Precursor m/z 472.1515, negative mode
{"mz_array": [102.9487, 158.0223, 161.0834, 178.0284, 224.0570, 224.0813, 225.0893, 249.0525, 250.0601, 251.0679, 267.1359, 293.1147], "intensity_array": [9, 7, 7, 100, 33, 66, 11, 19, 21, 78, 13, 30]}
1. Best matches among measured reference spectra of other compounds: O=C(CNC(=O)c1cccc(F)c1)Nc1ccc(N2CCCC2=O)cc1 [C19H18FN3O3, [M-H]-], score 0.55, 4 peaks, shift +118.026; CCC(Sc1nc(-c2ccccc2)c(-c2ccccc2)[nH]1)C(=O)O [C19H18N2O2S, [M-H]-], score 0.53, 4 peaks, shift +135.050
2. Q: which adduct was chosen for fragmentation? [M-H]-
3. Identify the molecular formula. C22H19F4N7O
4. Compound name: AD80
5. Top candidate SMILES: CC(C)n1nc(-c2ccc(NC(=O)Nc3cc(C(F)(F)F)ccc3F)cc2)c2c(N)ncnc21
6. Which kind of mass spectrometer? Orbitrap ID-X
7. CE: NCE 60%
